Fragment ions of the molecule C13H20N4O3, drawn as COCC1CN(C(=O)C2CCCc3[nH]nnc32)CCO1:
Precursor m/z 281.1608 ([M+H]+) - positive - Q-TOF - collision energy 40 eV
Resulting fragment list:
|MZ|norm. int.|assignment|
|---|---|---|
|67.055|5.9|C5H7+|
|74.060|4.8|C3H8NO+|
|77.039|11.6|C6H5+|
|80.050|2.6|C5H6N+|
|81.034|14.1|C5H5O+|
|93.058|3.4|C6H7N+|
|94.065|100.0|C6H8N+|
|96.081|4.6|C6H10N+|
|98.060|7.7|C5H8NO+|
|100.076|19.2|C5H10NO+|
|102.055|4.6|C4H8NO2+|
|114.056|2.7|C5H8NO2+|
|122.060|52.0|C7H8NO+|
|122.072|29.2|C6H8N3+|
|132.102|22.8|C6H14NO2+|
|166.087|4.3|C9H12NO2+|
